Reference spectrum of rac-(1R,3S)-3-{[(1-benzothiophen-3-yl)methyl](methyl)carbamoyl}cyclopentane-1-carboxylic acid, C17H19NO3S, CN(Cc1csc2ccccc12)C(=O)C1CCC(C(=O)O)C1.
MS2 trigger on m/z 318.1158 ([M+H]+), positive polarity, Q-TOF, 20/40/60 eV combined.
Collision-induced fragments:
mz: [103.0541, 147.0266, 149.0234, 300.1057, 318.1159]
I: [3, 100, 6, 8, 6]
annotation: [null, "C9H7S+", "C8H5O3+", "C17H18NO2S+", "C17H20NO3S+"]
CCS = 172.7
